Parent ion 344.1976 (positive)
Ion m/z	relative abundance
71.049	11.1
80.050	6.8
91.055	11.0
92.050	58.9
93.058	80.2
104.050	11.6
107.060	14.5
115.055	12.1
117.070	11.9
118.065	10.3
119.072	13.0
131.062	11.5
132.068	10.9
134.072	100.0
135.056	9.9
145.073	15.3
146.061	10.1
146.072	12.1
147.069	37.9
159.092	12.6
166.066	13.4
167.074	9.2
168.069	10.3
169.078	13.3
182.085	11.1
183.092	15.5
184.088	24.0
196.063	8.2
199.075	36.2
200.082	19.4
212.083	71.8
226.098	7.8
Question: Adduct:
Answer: [M+H]+
Question: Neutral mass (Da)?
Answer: 343.1896
Question: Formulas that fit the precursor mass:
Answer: C12H25N9OS (+0.1 ppm), C19H25N3O3 (+2.1 ppm), C14H31FNO5P (-6.0 ppm), C17H24F3N3O (+9.3 ppm); 40 CHNOPSFCl formulas within 10 ppm
Question: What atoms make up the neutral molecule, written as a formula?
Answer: C19H25N3O3
Question: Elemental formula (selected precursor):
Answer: C19H26N3O3+
Question: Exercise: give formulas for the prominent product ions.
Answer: 212.083 C12H10N3O+; 147.069 C9H9NO+; 134.072 C7H8N3+; 93.058 C6H7N+; 92.050 C6H6N+
Question: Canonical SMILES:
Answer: CCOC1CC(Cc2nc(-c3cccc(NC(=O)C(C)C)c3)no2)C1
Question: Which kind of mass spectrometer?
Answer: Bruker timsTOF Pro 2
Question: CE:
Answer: 60 eV
Question: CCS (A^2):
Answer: 182.6
